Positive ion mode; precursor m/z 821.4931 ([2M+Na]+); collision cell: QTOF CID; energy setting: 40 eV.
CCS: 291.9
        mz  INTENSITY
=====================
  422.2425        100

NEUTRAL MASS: 399.2522
FORMULA: C23H33N3O3
